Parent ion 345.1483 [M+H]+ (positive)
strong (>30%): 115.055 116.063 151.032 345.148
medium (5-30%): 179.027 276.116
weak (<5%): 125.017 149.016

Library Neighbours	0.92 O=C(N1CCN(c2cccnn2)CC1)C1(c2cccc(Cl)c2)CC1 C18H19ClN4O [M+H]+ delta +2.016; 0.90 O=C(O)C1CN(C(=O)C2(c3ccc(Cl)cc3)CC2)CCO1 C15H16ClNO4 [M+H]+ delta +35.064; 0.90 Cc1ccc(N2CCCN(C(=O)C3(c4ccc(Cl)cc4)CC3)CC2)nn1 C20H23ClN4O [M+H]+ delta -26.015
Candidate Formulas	C14H30FO2PS2 (+0.4 ppm), C18H21ClN4O (+1.8 ppm), C17H21N4O2P (+2.4 ppm); 70 CHNOPSFCl formulas within 10 ppm
Formula	C18H21ClN4O
Fragments	276.116 C16H19ClNO+; 179.027 C10H8ClO+; 151.032 C9H8Cl+; 116.063 C9H8+; 115.055 C9H7+
Smiles	O=C(N1CCCC(Cn2cncn2)C1)C1(c2ccc(Cl)cc2)CC1
Instrument	Bruker timsTOF Pro 2
Collision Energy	20/40/60 eV combined
Ccs	182.2
